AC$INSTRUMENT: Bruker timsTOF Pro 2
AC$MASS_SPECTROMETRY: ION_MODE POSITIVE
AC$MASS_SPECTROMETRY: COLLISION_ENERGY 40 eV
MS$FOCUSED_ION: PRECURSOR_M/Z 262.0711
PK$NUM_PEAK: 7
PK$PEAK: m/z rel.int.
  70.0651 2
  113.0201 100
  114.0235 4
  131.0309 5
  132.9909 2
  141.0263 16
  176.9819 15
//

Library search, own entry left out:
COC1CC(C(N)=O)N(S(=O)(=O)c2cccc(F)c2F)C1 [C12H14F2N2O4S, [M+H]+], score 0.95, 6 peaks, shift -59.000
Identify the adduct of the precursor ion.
[M+H-H2O]+
Candidate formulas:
C11H15F2NO3S (+1.1 ppm), C7H14FN7S2 (+2.8 ppm), C11H10FN5O3 (-8.5 ppm); 30 CHNOPSFCl formulas within 10 ppm
Elemental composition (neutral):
C11H15F2NO3S
Formula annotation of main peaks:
176.9819 C6H3F2O2S+; 113.0201 C6H3F2+
Can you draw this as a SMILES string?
CCCC(O)CNS(=O)(=O)c1cc(F)cc(F)c1
